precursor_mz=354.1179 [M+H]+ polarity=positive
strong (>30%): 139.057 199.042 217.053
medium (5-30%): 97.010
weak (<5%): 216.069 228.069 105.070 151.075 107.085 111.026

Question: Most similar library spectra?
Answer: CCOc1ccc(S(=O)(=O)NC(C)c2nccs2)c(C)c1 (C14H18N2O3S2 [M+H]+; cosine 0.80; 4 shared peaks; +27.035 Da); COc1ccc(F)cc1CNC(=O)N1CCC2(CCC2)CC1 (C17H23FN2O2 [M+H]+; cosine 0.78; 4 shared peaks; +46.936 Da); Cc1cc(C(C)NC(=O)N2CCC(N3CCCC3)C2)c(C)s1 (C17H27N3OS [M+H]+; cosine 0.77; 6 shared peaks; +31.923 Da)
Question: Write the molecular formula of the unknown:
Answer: C17H23NO3S2
Question: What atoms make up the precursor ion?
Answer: C17H24NO3S2+
Question: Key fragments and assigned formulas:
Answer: 216.069 C9H14NO3S+, 199.042 C9H11O3S+, 139.057 C8H11S+
Question: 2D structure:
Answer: COc1cc(C)c(C)cc1S(=O)(=O)NCC(C)(C)c1ccsc1
Question: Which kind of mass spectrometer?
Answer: Orbitrap ID-X
Question: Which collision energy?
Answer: 20% (normalized)
